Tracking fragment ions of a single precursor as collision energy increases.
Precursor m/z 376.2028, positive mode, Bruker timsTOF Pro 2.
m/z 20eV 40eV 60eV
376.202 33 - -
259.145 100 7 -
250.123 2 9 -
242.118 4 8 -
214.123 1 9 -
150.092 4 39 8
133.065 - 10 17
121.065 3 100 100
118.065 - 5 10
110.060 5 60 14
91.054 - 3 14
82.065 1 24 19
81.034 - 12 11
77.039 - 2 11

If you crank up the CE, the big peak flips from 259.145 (C15H19N2O2+) to 121.065 (C8H9O+).
{"adduct": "[M+H]+", "fragments": "259.145 C15H19N2O2+, 150.092 C9H12NO+, 133.065 C9H9O+, 121.065 C8H9O+, 118.065 C8H8N+, 110.060 C6H8NO+, 91.054 C7H7+, 82.065 C5H8N+", "formula": "C23H25N3O2", "smiles": "COc1ccc(C(CNC(=O)C23CC(CN2)C3)c2c[nH]c3ccccc23)cc1"}
